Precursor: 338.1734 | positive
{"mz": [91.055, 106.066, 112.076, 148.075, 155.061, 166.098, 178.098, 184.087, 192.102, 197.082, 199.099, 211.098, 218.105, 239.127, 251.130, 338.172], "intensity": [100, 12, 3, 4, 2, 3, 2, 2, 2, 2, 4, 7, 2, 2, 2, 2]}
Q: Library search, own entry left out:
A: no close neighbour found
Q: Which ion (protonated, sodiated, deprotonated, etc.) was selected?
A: [M+H]+
Q: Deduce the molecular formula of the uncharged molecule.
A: C17H19N7O
Q: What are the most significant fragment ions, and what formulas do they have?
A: 91.055 C7H7+
Q: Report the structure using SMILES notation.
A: CN1CC(CNc2ncnc3c2nnn3Cc2ccccc2)CC1=O
Q: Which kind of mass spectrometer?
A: Bruker timsTOF Pro 2
Q: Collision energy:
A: 40 eV
Q: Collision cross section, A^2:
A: 173.0
